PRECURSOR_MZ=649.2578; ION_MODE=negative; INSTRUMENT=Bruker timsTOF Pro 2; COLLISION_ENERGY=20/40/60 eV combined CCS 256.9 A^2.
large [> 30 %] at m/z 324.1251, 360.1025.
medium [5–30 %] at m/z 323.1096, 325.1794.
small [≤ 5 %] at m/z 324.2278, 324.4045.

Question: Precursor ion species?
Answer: [2M-H]-
Question: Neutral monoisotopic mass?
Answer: 325.1314
Question: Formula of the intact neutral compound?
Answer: C19H19NO4
Question: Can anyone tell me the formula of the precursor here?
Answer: C38H37N2O8-
